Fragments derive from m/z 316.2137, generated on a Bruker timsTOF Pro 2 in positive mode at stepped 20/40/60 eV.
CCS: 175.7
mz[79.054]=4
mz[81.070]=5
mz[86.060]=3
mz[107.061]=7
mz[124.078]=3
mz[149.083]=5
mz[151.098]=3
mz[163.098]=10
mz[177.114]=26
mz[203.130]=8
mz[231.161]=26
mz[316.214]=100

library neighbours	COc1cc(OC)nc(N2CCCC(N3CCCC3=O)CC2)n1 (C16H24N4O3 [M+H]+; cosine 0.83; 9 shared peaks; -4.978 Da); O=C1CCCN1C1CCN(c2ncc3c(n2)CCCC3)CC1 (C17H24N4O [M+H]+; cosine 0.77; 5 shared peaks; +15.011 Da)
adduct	[M+H]+
candidate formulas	C17H25N5O (+1.6 ppm), C14H26FN5O2 (-2.0 ppm), C17H33NS2 (+3.1 ppm), C16H30ClN3O (-4.2 ppm); 10 CHNOPSFCl formulas within 10 ppm
formula	C17H25N5O
fragments	231.161 C13H19N4+, 177.114 C9H13N4+, 163.098 C8H11N4+
smiles	O=C1CCCN1C1CCCN(c2cc(NC3CC3)ncn2)CC1
